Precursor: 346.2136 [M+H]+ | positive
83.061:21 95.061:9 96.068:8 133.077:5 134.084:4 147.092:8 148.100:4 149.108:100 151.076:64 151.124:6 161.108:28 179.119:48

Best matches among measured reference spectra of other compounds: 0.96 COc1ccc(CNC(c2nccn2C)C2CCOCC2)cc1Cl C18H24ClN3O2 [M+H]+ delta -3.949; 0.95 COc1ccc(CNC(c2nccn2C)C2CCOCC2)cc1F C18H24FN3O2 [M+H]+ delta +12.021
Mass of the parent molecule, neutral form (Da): 345.2052
Possible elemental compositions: C19H27N3O3 (+3.1 ppm), C9H25F2N9O3 (+4.3 ppm), C16H31ClF3NO (+4.9 ppm), C12H24FN9O2 (+7.6 ppm), C16H28F5NO (-8.1 ppm); 26 CHNOPSFCl formulas within 10 ppm
Proposed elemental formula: C19H27N3O3
What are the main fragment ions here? 179.119 C10H15N2O+, 161.108 C10H13N2+, 151.076 C9H11O2+, 149.108 C9H13N2+, 83.061 C4H7N2+
Sum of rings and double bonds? 8
Substructures: methoxy, secondary amine, benzene ring, imidazole
Best-matching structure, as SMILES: COc1cc(CNC(c2nccn2C)C2CCOCC2)cc(OC)c1
Any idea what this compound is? [(3,5-dimethoxyphenyl)methyl][(1-methyl-1H-imidazol-2-yl)(oxan-4-yl)methyl]amine
Instrument: Bruker timsTOF Pro 2
Energy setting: 40 eV
Collision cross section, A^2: 180.2
